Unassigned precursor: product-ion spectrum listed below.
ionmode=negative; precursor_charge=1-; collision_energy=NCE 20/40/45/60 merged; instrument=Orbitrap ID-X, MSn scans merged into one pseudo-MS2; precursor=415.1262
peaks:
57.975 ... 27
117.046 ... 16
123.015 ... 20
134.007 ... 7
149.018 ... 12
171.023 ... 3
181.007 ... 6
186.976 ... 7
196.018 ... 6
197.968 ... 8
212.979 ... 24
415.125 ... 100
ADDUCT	[M-H]-
PRECURSOR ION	C20H23N4O2S2-
FORMULA	C20H24N4O2S2
RDBE	11
GROUPS	tertiary amine, aniline nitrogen, sulfonamide, benzene ring, piperazine
SMILES	NS(=O)(=O)c1ccc(NC(=S)N2CCN(CC=Cc3ccccc3)CC2)cc1
